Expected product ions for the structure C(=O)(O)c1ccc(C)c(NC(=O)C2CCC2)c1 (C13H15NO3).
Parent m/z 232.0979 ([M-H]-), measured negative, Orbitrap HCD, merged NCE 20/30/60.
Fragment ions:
188.1074	999	C12H14NO-
98.0608	574	C5H8NO-
232.0971	394	C13H14NO3-
160.0763	146	C10H10NO-
41.9982	116	CNO-
142.0659	99	C10H8N-
